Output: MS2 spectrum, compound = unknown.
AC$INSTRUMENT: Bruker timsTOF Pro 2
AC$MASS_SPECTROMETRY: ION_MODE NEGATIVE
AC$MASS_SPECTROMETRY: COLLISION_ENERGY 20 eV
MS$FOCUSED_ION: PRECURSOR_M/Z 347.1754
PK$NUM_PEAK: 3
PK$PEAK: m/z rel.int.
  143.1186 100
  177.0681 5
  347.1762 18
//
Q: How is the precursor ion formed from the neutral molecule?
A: [M-H]-
Q: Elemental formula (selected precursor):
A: C14H27N4O4S-
Q: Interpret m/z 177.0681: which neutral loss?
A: C5H18N2O2S
Q: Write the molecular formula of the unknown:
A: C14H28N4O4S
Q: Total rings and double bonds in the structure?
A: 3
Q: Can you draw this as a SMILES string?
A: CCC(C)NC(=O)C(C)NC(=O)NC1CCN(S(C)(=O)=O)CC1
Q: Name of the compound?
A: N-(butan-2-yl)-2-{[(1-methanesulfonylpiperidin-4-yl)carbamoyl]amino}propanamide
